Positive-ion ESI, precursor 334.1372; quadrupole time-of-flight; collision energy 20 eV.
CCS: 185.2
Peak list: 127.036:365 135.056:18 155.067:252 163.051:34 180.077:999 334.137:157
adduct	[M+H]+
neutral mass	333.1289
fragments	180.077 C8H10N3O2+, 155.067 C9H9F2+, 127.036 C7H5F2+
formula	C17H17F2N3O2
smiles	CCC(NC(=O)c1cc(=O)[nH]c(C2CC2)n1)c1cc(F)ccc1F
name	2-cyclopropyl-N-[1-(2,5-difluorophenyl)propyl]-6-oxo-1,6-dihydropyrimidine-4-carboxamide
